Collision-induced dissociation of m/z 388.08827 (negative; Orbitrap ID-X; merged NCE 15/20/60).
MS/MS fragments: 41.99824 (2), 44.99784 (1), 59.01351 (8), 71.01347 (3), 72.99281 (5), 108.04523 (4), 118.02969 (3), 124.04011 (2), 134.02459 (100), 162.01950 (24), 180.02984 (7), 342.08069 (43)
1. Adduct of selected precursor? [M+HCOO]-
2. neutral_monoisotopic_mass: 343.0903
3. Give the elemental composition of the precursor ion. C15H18NO11-
4. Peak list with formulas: 180.02984 C8H6NO4-; 162.01950 C8H4NO3-; 134.02459 C7H4NO2-; 72.99281 C2HO3-; 59.01351 C2H3O2-
5. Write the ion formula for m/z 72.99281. C2HO3-
6. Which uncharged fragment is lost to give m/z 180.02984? C7H12O7
7. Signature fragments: 59.01351 = acetate or sugar cross-ring ion
8. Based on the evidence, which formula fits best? C14H17NO9
9. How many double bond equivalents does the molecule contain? 7
10. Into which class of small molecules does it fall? Organooxygen compounds / Carbohydrates and carbohydrate conjugates
11. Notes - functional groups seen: lactam, alcohol, glycoside, benzene ring
12. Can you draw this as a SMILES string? c1ccc2c(c1)N(O)C(=O)C(OC1OC(CO)C(O)C(O)C1O)O2
13. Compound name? DIBOA beta-D-glucoside
